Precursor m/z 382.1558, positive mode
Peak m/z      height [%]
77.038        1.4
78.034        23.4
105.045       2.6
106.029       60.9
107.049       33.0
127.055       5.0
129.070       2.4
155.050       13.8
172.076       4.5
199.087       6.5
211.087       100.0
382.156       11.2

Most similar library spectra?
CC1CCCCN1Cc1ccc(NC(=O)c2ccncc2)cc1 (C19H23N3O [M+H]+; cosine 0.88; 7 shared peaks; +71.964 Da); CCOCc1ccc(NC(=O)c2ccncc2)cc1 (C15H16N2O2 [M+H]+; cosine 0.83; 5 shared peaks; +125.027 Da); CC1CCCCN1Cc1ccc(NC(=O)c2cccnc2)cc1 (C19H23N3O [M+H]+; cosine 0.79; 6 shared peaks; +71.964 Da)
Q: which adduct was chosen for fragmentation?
[M+H]+
What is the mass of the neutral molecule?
381.1477
Formulas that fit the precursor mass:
C15H21FN7O2P (+1.8 ppm), C24H19N3O2 (+2.1 ppm), C21H23N3O2S (-6.8 ppm), C15H22F3N3O5 (-6.9 ppm); 96 CHNOPSFCl formulas within 10 ppm
What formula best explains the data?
C24H19N3O2
Which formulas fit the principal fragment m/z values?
211.087 C13H11N2O+, 199.087 C12H11N2O+, 155.050 C11H7O+, 106.029 C6H4NO+, 78.034 C5H4N+
Any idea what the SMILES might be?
c1ccc2c(C(=O)NCc3ccc(NC(=O)c4ccncc4)cc3)cccc2c1
MS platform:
Bruker timsTOF Pro 2
Which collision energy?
stepped 20/40/60 eV
Collision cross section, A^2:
184.0
